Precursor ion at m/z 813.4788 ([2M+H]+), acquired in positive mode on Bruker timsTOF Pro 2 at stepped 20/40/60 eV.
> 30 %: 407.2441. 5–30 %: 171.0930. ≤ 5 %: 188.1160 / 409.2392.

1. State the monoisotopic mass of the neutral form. 406.2369
2. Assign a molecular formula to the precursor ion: C48H61N8O4+
3. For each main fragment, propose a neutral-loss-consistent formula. 407.2441 C24H31N4O2+; 171.0930 C11H11N2+
4. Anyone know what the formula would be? C24H30N4O2
5. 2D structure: CC(NC(=O)CNC(=O)C12CC3CC(CC(C3)C1)C2)c1ccc(-n2ccnc2)cc1
